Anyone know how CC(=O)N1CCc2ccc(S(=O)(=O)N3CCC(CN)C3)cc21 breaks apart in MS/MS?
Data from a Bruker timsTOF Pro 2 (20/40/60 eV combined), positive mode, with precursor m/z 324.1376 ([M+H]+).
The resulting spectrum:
intense (over 30%) at m/z 324.1383 [C15H22N3O3S+]; 118.0657 [C8H8N+]; 160.0766 [C10H10NO+].
moderate (5 to 30%) at m/z 307.1126 [C15H19N2O3S+]; 282.1284 [C13H20N3O2S+]; 253.0657 [C11H13N2O3S+]; 117.0577 [C8H7N+]; 224.0385 [C10H10NO3S+]; 91.0546 [C7H7+].
faint (up to 5%) at m/z 82.0656 [C5H8N+]; 265.1011 [C13H17N2O2S+]; 182.0277 [C8H8NO2S+].
